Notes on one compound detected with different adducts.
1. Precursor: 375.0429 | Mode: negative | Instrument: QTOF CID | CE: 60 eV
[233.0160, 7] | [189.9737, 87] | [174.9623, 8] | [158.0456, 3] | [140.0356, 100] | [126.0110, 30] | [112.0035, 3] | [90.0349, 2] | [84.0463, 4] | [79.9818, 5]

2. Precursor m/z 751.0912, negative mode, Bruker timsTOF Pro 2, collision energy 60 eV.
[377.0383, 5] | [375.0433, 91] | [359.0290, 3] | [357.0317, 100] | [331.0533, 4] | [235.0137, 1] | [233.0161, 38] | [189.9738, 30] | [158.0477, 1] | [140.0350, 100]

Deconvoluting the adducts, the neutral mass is 376.0502 from 375.0429 as [M-H]-; 376.0492 from 751.0912 as [2M-H]-.
1. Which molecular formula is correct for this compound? C14H17ClN2O6S
2. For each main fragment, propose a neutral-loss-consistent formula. from the [2M-H]- precursor, 357.0317 C14H14ClN2O5S-; 189.9738 C6H5ClNO2S-; 140.0350 C6H6NO3-
3. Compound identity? (2R,5S)-5-{[2-(3-chlorobenzenesulfonamido)ethyl]carbamoyl}oxolane-2-carboxylic acid
4. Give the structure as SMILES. O=C(O)C1CCC(C(=O)NCCNS(=O)(=O)c2cccc(Cl)c2)O1
